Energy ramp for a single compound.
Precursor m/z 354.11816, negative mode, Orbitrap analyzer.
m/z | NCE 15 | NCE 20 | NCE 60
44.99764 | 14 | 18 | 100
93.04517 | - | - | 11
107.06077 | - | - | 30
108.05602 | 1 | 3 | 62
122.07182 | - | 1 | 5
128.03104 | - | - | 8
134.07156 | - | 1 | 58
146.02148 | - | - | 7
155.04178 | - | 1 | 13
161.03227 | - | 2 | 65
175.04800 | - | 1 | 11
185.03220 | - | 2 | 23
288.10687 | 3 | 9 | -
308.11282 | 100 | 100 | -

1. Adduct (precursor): [M+HCOO]-
2. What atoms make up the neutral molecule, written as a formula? C14H14F3N5
3. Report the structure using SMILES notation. N(c1cc(C)ncn1)C1CN(c2cc(C(F)(F)F)ccn2)C1
